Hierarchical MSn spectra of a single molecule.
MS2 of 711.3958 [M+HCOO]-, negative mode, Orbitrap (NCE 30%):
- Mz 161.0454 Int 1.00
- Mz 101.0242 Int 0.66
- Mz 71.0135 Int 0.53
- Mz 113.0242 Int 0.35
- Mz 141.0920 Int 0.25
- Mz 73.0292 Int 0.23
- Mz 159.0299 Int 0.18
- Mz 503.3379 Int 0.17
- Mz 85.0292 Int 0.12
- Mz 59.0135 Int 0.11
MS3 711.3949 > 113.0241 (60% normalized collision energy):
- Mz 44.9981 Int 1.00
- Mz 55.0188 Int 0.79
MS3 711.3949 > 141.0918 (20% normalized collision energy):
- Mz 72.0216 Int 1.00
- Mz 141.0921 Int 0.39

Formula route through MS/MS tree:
C37H59O13- -(C32H54O10)-> C5H5O3-
C37H59O13- -(C29H46O11)-> C8H13O2-
Q: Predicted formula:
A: C36H58O11
Q: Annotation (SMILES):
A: CC(C)=CCC(O)C(C)(O)C1C(O)CC2(C)C3CC=C4C(CC(O)C(OC5OC(CO)C(O)C(O)C5O)C4(C)C)C3(C)C(=O)CC12C
